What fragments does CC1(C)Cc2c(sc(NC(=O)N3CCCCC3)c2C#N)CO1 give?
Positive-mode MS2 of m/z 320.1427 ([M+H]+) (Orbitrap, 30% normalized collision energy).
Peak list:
{69.0695: 13 "C5H9+" / 86.0959: 9 "C5H12N+" / 112.0752: 100 "C6H10NO+" / 320.1429: 10 "C16H22N3O2S+"}
